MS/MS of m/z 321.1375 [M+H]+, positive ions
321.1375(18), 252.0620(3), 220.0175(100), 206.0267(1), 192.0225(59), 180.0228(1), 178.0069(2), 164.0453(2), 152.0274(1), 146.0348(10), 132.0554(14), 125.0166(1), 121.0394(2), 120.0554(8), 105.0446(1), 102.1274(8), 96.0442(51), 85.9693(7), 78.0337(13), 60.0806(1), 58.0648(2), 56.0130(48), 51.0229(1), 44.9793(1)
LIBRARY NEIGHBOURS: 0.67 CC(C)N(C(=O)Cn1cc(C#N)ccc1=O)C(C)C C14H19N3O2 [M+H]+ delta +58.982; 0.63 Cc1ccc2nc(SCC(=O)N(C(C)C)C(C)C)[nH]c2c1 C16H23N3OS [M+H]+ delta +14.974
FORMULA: C15H20N4O2S
PRECURSOR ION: C15H21N4O2S+
SMILES: CC(C)N(C(=O)CSc1nc(=O)n2ccccc2n1)C(C)C
INSTRUMENT: Orbitrap ID-X, MSn scans merged into one pseudo-MS2
COLLISION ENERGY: stepped or merged NCE 15/20/40/60
